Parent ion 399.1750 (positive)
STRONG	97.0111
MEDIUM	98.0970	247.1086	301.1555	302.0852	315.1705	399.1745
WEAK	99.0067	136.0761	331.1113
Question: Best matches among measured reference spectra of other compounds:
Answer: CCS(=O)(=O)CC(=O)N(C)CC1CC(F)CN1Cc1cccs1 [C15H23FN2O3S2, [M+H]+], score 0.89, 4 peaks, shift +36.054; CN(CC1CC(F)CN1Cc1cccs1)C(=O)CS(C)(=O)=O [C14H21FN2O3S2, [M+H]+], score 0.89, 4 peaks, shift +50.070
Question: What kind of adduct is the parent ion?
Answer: [M+H]+
Question: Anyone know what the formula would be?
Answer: C22H26N2O3S
Question: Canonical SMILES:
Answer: COc1ccc(N(Cc2cccs2)C(=O)C2CC(=O)N(C3CCCC3)C2)cc1
Question: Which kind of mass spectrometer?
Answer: Bruker timsTOF Pro 2
Question: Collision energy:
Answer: 20 eV
Question: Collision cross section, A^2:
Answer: 198.6
